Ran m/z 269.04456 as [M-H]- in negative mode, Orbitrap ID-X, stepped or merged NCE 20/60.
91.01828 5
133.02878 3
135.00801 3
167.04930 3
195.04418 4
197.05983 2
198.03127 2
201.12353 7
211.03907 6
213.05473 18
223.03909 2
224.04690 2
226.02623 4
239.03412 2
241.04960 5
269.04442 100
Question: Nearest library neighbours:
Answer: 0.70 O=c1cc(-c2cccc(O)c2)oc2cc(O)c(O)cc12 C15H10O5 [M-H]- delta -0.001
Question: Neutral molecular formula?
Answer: C15H10O5
Question: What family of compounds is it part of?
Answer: Phenylpropanoids and polyketides > Isoflavonoids
Question: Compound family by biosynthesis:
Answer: Shikimates and Phenylpropanoids > Isoflavonoids > Isoflavones
Question: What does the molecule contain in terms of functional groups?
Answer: phenol; benzene ring
Question: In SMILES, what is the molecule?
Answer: O=c1c(-c2ccc(O)c(O)c2)coc2cc(O)ccc12
Question: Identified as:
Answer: 3',4',7-Trihydroxyisoflavone
Question: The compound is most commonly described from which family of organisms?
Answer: Fabaceae
